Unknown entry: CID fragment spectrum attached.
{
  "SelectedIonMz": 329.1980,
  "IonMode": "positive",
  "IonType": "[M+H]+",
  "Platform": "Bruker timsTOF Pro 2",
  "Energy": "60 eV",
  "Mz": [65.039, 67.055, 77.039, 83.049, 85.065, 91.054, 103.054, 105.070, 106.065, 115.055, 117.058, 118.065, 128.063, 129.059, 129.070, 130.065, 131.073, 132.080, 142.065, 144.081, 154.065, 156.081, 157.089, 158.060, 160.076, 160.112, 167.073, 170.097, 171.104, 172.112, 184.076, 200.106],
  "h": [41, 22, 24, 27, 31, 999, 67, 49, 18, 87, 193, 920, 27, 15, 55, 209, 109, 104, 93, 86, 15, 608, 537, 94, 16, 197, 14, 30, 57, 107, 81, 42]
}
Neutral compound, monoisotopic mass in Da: 328.1899. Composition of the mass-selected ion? C18H25N4O2+. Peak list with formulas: 91.054 C7H7+, 85.065 C5H9O+, 65.039 C5H5+. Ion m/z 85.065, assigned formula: C5H9O+. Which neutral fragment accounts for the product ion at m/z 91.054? C11H18N4O2. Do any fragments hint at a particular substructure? 77.039 = phenyl. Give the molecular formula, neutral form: C18H24N4O2. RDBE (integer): 9. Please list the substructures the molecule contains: amide; benzene ring. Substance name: 1-(4-methylphenyl)-N-[(oxolan-2-yl)methyl]-5-(propan-2-yl)-1H-1,2,3-triazole-4-carboxamide. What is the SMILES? n1nc(C(=O)NCC2CCCO2)c(C(C)C)n1-c1ccc(C)cc1.
